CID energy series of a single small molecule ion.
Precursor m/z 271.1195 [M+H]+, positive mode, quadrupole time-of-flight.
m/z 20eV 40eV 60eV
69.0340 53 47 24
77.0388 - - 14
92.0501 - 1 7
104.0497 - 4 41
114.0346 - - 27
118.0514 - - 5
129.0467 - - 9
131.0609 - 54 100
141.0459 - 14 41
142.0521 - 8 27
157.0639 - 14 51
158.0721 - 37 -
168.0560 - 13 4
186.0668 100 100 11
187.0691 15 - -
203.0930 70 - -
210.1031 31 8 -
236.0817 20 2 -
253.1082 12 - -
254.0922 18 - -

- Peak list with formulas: 254.0922 C14H12N3O2+; 253.1082 C14H13N4O+; 236.0817 C14H10N3O+; 210.1031 C13H12N3+; 203.0930 C10H11N4O+; 186.0668 C10H8N3O+; 168.0560 C10H6N3+; 158.0721 C9H8N3+
- MolecularFormula: C14H14N4O2
- Deduced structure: c1(NC(=O)C2CC2)ccccc1-n1ccc(C(N)=O)n1
